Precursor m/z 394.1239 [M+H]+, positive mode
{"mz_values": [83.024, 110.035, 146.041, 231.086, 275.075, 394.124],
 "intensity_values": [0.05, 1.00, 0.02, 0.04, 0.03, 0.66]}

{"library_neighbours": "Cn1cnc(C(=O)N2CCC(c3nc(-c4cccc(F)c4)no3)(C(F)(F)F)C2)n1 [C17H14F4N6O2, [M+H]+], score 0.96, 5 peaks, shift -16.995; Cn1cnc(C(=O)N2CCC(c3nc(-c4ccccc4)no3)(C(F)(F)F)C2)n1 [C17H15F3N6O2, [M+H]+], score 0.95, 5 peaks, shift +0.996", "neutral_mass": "393.1161", "candidate_formulas": "C16H14F3N7O2 (+1.3 ppm), C11H25FN3O7PS (+8.0 ppm), C21H14F3N5 (-8.9 ppm); 143 CHNOPSFCl formulas within 10 ppm", "formula": "C16H14F3N7O2", "fragments": "231.086 C9H10F3N4+, 110.035 C4H4N3O+", "rdbe": "12", "groups": "amide; pyridine; pyrrolidine; trifluoromethyl", "smiles": "Cn1cnc(C(=O)N2CCC(c3nc(-c4ccccn4)no3)(C(F)(F)F)C2)n1", "instrument": "Bruker timsTOF Pro 2", "collision_energy": "20/40/60 eV combined", "ccs": "177.2"}
